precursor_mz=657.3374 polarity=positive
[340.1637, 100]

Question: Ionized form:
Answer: [2M+Na]+
Question: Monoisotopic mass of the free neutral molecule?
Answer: 317.1739
Question: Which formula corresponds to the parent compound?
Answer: C17H23N3O3
Question: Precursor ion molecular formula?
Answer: C34H46N6NaO6+
Question: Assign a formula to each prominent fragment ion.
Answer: 340.1637 C17H23N3NaO3+
Question: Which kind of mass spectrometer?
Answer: Bruker timsTOF Pro 2
Question: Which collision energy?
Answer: 20 eV
Question: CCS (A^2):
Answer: 256.2
